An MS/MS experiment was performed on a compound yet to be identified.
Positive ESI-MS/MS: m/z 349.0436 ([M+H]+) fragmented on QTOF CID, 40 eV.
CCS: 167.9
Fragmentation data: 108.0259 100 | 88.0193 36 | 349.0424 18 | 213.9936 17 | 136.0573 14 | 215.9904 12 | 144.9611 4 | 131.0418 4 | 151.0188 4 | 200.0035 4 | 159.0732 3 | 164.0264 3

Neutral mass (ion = [M+H]+): 349.0436 - 1.0073 = 348.0363 Da.
A 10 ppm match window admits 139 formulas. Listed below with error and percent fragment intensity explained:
C9H7F3N8O2S -0.4 ppm, 98%
C10H11F2N6O2PS -1.9 ppm, 100%
C13H12Cl2F2N4O +2.0 ppm, 100%
C14H9F5N2OS +2.2 ppm, 98%
C12H12ClF2N4O2P +2.5 ppm, 100%
Equal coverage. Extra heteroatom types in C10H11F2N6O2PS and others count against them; C13H12Cl2F2N4O stands (+2.0 ppm, RDBE 8).
Main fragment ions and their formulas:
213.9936 C8H6Cl2N3+, loss of C5H7F2NO
144.9611 C6H3Cl2+, loss of C7H10F2N4O
136.0573 C5H8F2NO+, loss of C8H5Cl2N3
108.0259 C3H4F2NO+, loss of C10H9Cl2N3
88.0193 C3H3FNO+, loss of C10H10Cl2FN3
Fragment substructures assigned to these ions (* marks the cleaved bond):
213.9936 *c1cnnn1-c1cccc(Cl)c1Cl
144.9611 *c1cccc(Cl)c1Cl
136.0573 *C(=O)N(CC)CC(F)F
108.0259 *C(=O)N(*)CC(F)F
The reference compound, CCN(CC(F)F)C(=O)c1cnnn1-c1cccc(Cl)c1Cl, has the formula C13H12Cl2F2N4O.
